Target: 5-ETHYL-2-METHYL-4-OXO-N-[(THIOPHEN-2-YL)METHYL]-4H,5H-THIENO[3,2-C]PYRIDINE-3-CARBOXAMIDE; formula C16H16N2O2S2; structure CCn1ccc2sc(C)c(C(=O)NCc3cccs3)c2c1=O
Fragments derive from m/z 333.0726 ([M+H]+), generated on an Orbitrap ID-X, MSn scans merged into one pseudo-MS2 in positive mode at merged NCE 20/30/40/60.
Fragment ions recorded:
>30% | 97.0105 / 220.0426
5-30% | 44.9793 / 53.0385 / 164.0164 / 210.0220 / 333.0723
